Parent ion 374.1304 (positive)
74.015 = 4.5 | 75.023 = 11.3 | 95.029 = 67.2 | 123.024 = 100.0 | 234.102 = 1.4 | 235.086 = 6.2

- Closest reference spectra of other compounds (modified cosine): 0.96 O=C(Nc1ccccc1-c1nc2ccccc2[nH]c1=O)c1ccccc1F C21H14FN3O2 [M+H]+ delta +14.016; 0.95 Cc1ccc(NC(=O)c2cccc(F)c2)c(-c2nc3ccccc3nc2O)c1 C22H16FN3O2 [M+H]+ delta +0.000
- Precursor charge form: [M+H]+
- Neutral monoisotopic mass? 373.1227
- What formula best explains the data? C22H16FN3O2
- Annotated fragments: 235.086 C15H11N2O+, 123.024 C7H4FO+, 95.029 C6H4F+, 75.023 C6H3+
- Structure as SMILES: Cc1ccc(-c2nc3ccccc3nc2O)c(NC(=O)c2ccccc2F)c1
- MS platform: Bruker timsTOF Pro 2
- Which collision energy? 60 eV
- CCS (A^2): 186.1
